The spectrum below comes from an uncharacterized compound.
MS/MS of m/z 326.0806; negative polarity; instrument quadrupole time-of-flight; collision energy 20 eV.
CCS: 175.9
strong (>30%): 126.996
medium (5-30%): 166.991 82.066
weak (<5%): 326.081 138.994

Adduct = [M-H]-
Formula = C15H18ClNO5
Smiles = COCC1(C(=O)O)CCCN1C(=O)COc1cccc(Cl)c1
Name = 1-[2-(3-chlorophenoxy)acetyl]-2-(methoxymethyl)pyrrolidine-2-carboxylic acid
